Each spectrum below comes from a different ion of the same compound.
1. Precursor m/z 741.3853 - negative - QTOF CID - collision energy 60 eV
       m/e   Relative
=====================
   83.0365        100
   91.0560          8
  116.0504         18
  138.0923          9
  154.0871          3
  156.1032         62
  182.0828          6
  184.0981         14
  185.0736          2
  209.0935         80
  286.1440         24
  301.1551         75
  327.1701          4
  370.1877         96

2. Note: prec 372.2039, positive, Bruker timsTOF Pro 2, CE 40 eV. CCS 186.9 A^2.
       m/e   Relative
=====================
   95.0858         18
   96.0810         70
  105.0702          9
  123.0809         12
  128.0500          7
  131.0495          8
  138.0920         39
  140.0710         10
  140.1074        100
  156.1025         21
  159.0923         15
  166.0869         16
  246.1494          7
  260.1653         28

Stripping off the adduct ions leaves 371.1963 from 741.3853 as [2M-H]-; 371.1966 from 372.2039 as [M+H]+.
{"formula": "C19H25N5O3", "fragments": "from the [M+H]+ precursor, 260.1653 C16H22NO2+; 156.1025 C8H14NO2+; 140.1074 C8H14NO+; 138.0920 C8H12NO+; 96.0810 C6H10N+", "name": "3-{1-[2-(5-methyl-1H-1,2,3,4-tetrazol-1-yl)-3-phenylpropanoyl]piperidin-3-yl}propanoic acid", "smiles": "Cc1nnnn1C(Cc1ccccc1)C(=O)N1CCCC(CCC(=O)O)C1"}
